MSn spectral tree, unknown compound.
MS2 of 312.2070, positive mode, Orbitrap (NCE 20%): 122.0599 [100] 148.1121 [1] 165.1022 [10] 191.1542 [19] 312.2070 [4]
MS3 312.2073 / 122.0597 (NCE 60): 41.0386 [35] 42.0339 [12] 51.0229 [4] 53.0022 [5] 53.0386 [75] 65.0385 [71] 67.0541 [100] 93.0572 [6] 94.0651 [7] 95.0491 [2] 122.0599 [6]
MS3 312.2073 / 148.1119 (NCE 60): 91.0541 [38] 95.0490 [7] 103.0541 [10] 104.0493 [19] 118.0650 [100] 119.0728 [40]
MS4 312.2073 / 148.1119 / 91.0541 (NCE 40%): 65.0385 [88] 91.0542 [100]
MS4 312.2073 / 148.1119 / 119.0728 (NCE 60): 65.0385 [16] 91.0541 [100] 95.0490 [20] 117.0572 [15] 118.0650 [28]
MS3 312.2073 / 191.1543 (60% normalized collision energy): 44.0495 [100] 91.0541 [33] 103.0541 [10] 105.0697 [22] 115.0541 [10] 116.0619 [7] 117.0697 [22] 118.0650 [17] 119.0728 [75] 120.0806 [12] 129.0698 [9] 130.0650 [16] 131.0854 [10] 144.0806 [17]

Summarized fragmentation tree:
C19H26N3O+, minus C12H18N2 gives C7H8NO+
C19H26N3O+, minus C9H12N2O gives C10H14N+, minus C3H7N gives C7H7+
C19H26N3O+, minus C9H12N2O gives C10H14N+, minus C2H5 gives C8H9N+
C19H26N3O+, minus C7H7NO gives C12H19N2+
adduct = [M+H]+
formula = C19H25N3O
smiles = CCc1ccc(C2CN(C(=O)c3cc(C)[nH]c3C)CCN2)cc1
